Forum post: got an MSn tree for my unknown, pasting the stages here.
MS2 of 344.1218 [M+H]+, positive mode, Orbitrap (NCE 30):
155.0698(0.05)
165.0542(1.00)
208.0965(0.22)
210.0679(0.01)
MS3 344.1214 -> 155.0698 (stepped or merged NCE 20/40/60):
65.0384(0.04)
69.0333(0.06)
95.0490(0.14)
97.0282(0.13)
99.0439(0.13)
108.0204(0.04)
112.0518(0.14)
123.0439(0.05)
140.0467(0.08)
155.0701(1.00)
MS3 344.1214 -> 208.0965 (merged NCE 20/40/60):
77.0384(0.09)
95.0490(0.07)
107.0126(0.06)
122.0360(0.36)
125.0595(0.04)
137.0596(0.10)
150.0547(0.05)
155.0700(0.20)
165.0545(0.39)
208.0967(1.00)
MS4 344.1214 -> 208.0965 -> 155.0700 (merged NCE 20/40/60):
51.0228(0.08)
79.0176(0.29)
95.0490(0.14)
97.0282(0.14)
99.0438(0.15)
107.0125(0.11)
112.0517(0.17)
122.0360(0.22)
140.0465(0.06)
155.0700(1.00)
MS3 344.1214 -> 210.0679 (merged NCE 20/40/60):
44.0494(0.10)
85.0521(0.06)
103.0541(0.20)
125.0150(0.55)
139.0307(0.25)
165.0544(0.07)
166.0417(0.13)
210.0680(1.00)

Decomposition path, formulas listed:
C15H17F3N3O3+ -(C4H3F3N2)-> C11H14NO3+ -(C3H3N)-> C8H11O3+
Which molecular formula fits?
C15H16F3N3O3
Candidate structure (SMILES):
O(C)c1cc(OC)cc(C(=O)NCCn2ccc(C(F)(F)F)n2)c1
